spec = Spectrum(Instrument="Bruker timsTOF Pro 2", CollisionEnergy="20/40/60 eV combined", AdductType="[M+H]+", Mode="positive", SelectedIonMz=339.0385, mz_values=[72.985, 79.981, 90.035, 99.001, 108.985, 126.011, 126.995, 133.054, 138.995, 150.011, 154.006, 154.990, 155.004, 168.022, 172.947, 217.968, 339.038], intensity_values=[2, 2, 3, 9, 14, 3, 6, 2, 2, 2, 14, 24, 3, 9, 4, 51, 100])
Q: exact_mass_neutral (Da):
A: 338.0303
Q: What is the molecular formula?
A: C12H13ClF2N2O3S
Q: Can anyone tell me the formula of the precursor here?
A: C12H14ClF2N2O3S+
Q: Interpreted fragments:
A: 217.968 C7H5ClNO3S+; 154.006 C7H5ClNO+
Q: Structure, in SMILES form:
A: NS(=O)(=O)c1ccc(C(=O)N2CC(CC(F)F)C2)cc1Cl
